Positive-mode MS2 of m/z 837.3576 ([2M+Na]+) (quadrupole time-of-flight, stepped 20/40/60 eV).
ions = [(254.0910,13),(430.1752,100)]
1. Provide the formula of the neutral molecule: C23H25N3O4
2. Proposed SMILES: Cc1cccc2c(=O)n(CCC(=O)NC(C)(C)c3ccc4c(c3)OCCO4)cnc12
